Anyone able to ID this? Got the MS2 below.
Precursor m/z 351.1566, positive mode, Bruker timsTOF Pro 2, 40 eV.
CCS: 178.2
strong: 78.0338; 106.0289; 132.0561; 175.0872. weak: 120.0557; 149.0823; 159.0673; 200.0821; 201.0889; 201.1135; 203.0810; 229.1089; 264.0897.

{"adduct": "[M+H]+", "formula": "C18H18N6O2", "rdbe": "13", "smiles": "O=C(NCc1nnc2ccccn12)C1CCCN1C(=O)c1ccccn1"}
